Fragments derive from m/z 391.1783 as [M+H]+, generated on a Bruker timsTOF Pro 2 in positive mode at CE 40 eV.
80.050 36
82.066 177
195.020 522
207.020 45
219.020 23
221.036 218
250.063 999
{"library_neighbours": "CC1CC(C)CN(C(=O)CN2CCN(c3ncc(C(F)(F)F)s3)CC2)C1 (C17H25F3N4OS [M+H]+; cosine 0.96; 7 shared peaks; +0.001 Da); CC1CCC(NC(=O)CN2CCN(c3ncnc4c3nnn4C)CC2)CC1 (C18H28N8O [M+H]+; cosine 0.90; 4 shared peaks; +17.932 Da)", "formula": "C17H25F3N4OS", "fragments": "250.063 C9H11F3N3S+; 221.036 C8H8F3N2S+; 207.020 C7H6F3N2S+; 195.020 C6H6F3N2S+; 82.066 C5H8N+", "smiles": "C1CC(NC(=O)CN2CCN(c3ncc(C(F)(F)F)s3)CC2)CCC1C"}
